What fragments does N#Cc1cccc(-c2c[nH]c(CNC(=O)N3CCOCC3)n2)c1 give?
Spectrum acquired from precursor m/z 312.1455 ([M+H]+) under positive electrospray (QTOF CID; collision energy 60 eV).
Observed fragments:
- mz:70.030 ab:4 <C3H4NO+>
- mz:88.077 ab:6 <C4H10NO+>
- mz:101.039 ab:6
- mz:102.036 ab:3 <C7H4N+>
- mz:114.035 ab:2
- mz:115.042 ab:4
- mz:128.050 ab:100 <C9H6N+>
- mz:129.046 ab:44
- mz:141.045 ab:2 <C9H5N2+>
- mz:142.053 ab:31 <C9H6N2+>
- mz:153.045 ab:3 <C10H5N2+>
- mz:155.061 ab:30 <C10H7N2+>
- mz:182.072 ab:65 <C11H8N3+>
